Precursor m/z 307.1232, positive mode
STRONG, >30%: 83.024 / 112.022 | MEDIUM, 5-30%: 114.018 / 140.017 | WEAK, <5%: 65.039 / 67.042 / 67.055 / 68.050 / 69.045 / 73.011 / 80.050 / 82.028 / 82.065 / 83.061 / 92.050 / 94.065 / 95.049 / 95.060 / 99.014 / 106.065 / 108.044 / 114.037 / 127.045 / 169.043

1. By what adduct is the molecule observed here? [M+H]+
2. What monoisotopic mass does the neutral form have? 306.1150
3. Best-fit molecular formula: C14H18N4O2S
4. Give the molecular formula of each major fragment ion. 140.017 C6H6NOS+; 112.022 C5H6NS+; 83.024 C3H3N2O+; 82.065 C5H8N+; 67.055 C5H7+
5. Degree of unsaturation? 8
6. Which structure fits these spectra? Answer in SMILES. CCc1ncc(C(=O)N2CCC(c3nc(C)no3)CC2)s1
7. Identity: 1-(2-ethyl-1,3-thiazole-5-carbonyl)-4-(3-methyl-1,2,4-oxadiazol-5-yl)piperidine
8. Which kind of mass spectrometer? Bruker timsTOF Pro 2
9. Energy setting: 60 eV
10. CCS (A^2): 177.0
